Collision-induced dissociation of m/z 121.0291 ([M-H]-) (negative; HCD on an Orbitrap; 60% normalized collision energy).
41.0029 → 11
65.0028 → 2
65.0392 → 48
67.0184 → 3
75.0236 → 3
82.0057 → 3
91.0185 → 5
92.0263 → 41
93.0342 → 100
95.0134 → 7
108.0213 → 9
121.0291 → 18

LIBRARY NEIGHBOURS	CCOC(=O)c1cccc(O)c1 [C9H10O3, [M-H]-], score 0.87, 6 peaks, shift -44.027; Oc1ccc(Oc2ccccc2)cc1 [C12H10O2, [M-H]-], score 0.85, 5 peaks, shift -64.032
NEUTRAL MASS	122.0368
CANDIDATE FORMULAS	C7H6O2 (-3.3 ppm), C2H7ClN4 (+3.7 ppm)
FORMULA	C7H6O2
CLASS	Organooxygen compounds / Carbonyl compounds
SMILES	O=Cc1cccc(O)c1
NAME	3-hydroxybenzaldehyde
